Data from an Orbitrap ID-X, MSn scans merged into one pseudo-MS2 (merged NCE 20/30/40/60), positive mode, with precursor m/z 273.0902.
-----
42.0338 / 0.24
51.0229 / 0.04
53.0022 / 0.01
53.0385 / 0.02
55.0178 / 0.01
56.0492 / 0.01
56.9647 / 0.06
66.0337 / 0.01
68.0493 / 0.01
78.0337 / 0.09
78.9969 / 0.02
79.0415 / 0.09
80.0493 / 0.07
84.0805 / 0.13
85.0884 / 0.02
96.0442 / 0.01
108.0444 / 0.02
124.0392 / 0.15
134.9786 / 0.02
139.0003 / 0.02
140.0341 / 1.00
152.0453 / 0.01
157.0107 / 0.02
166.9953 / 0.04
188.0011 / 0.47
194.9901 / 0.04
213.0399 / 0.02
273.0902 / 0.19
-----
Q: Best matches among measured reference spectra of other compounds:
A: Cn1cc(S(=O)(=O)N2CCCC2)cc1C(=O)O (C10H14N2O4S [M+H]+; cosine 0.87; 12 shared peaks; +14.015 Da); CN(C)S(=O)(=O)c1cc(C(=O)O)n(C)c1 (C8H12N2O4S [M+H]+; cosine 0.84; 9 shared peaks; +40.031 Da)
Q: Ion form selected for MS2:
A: [M+H]+
Q: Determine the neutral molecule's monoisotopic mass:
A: 272.0831
Q: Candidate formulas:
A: C11H16N2O4S (-0.6 ppm), C9H10F2N6O2 (-1.5 ppm), C11H13F5O2 (-2.4 ppm), C6H17ClN6O2S (+2.6 ppm), C19H12O2 (-3.0 ppm); 17 CHNOPSFCl formulas within 5 ppm
Q: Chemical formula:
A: C11H16N2O4S
Q: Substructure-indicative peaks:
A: 84.0805 = tetrahydropyridinium (piperidine type)
Q: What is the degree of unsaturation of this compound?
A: 5
Q: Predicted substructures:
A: carboxylic acid, sulfonamide, piperidine
Q: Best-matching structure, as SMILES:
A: Cn1cc(S(=O)(=O)N2CCCCC2)cc1C(=O)O
Q: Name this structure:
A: 1-methyl-4-(piperidine-1-sulfonyl)-1H-pyrrole-2-carboxylic acid
